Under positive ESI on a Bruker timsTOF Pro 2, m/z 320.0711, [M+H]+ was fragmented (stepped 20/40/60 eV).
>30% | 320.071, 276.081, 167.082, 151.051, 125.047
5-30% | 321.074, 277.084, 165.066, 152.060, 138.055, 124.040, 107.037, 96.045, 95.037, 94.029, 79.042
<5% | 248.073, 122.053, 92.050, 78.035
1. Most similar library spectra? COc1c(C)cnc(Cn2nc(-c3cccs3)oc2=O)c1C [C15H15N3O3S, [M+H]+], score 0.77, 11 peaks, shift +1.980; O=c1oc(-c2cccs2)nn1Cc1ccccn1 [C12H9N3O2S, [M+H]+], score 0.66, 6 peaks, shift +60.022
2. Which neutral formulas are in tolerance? C11H11F6NO3 (-1.5 ppm), C22H9NO2 (+1.6 ppm), C14H13N3O4S (+3.6 ppm), C15H14FN3S2 (+7.9 ppm); 73 CHNOPSFCl formulas within 10 ppm
3. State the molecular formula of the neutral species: C14H13N3O4S
4. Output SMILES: COc1ccnc(Cn2nc(-c3cccs3)oc2=O)c1OC
5. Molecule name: 3-[(3,4-dimethoxypyridin-2-yl)methyl]-5-(thiophen-2-yl)-2,3-dihydro-1,3,4-oxadiazol-2-one
